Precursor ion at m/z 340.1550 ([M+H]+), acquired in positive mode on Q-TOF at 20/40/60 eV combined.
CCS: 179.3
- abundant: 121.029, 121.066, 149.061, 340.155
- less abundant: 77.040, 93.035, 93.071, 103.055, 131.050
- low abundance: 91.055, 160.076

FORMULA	C20H21NO4
SMILES	CCOc1ccccc1C(=O)N1CCCc2c(C(=O)OC)cccc21
NAME	methyl 1-(2-ethoxybenzoyl)-1,2,3,4-tetrahydroquinoline-5-carboxylate
